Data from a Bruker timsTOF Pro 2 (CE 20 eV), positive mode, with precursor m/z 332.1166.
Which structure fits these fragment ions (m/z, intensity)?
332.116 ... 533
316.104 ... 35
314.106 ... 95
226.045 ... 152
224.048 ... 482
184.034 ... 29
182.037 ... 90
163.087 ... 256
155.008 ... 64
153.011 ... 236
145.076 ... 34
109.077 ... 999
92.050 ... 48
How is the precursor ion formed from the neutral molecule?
[M+H]+
Suggest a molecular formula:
C17H18ClN3O2
Assigned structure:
Cc1cccc(C(=O)NCCC(=O)NCc2ccccn2)c1Cl
